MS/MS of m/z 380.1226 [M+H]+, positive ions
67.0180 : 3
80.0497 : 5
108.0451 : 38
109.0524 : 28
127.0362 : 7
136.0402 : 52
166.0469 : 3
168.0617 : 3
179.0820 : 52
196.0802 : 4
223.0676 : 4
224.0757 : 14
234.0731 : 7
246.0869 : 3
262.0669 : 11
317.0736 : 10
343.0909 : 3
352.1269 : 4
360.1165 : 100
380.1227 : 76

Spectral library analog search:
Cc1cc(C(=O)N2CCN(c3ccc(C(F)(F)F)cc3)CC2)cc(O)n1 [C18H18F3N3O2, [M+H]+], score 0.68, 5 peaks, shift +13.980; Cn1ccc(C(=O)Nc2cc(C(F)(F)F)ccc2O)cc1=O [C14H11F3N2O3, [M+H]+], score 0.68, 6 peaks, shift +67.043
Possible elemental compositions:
C18H16F3N3O3 (+2.5 ppm), C14H15F2N9S (+3.7 ppm), C10H24ClFN5O5P (-9.1 ppm); 124 CHNOPSFCl formulas within 10 ppm
From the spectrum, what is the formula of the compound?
C18H16F3N3O3
What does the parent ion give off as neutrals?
FH (hydrogen fluoride) to 360.1165
What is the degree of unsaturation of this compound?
11
Substructures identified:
amide, lactam, benzene ring, pyridine, piperazine, trifluoromethyl
Structure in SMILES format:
Cc1cc(C(=O)N2CCNC(=O)C2c2ccc(C(F)(F)F)cc2)cc(O)n1
MS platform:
Bruker timsTOF Pro 2
CE:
stepped 20/40/60 eV
CCS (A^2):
188.2
